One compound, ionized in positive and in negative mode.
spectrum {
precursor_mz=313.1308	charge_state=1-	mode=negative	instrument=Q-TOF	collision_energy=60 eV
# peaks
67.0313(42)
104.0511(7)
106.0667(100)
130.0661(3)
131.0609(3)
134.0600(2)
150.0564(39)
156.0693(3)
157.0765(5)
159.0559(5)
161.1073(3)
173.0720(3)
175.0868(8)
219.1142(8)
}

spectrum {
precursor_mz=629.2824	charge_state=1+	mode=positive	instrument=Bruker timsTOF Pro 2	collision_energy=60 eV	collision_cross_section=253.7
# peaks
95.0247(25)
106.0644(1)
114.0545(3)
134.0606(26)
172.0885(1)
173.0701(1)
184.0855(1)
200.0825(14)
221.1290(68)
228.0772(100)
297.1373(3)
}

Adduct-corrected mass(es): 314.1381 from 313.1308 as [M-H]-, 314.1376 from 629.2824 as [2M+H]+.
Which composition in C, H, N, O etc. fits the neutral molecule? C16H18N4O3. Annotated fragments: from the [M-H]- precursor, 219.1142 C12H15N2O2-, 175.0868 C10H11N2O-, 106.0667 C7H8N-, 104.0511 C7H6N-, 67.0313 C3H3N2-. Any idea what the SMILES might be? Cc1ccc(NC(=O)c2cnc[nH]2)cc1C(=O)N1CCOCC1. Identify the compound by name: N-[4-methyl-3-(morpholine-4-carbonyl)phenyl]-1H-imidazole-5-carboxamide.
